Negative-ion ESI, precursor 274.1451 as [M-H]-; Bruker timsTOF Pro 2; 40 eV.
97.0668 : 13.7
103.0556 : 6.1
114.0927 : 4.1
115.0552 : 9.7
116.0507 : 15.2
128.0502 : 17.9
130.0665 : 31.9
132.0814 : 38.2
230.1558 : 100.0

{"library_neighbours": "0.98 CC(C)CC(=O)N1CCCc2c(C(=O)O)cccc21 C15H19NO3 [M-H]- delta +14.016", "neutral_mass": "275.1521", "candidate_formulas": "C16H21NO3 (+0.8 ppm), C11H22ClN5O (+4.0 ppm), C10H22N5O2P (+4.6 ppm), C11H21F4NO2 (+5.6 ppm), C14H20F3NO (+9.7 ppm); 10 CHNOPSFCl formulas within 10 ppm", "formula": "C16H21NO3", "fragments": "230.1558 C15H20NO-; 132.0814 C9H10N-; 130.0665 C9H8N-; 128.0502 C9H6N-; 116.0507 C8H6N-; 115.0552 C9H7-; 103.0556 C8H7-; 97.0668 C6H9O-", "smiles": "CC(C)CCC(=O)N1CCCc2c(C(=O)O)cccc21"}
